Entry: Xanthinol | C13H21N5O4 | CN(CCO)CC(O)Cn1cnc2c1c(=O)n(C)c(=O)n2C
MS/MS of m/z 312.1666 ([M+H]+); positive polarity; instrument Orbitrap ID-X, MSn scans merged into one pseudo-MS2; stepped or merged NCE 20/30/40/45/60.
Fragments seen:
m/z: 44.0495; 58.0651; 70.0651; 84.0443; 86.0600; 86.0964; 88.0757; 107.0604; 114.0914; 125.0710; 132.1020; 134.0714; 152.0821; 154.0976; 162.0665; 181.0724; 198.0877; 219.0883; 237.0987; 312.1669
Abund: 57; 116; 135; 870; 90; 159; 201; 106; 624; 57; 561; 210; 235; 141; 207; 103; 311; 176; 230; 999
